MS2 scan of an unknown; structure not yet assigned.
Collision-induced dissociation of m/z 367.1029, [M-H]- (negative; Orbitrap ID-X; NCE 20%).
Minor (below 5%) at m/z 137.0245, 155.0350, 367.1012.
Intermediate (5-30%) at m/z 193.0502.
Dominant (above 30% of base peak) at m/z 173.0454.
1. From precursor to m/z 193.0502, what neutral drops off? C7H10O5
2. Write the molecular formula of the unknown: C17H20O9
3. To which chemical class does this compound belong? Alcohols and polyols
4. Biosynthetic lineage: Shikimates and Phenylpropanoids; Phenylpropanoids (C6-C3)
5. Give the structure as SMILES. COc1cc(C=CC(=O)OC2C(O)CC(O)(C(=O)O)CC2O)ccc1O
6. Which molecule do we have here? 4-Feruloylquinic acid
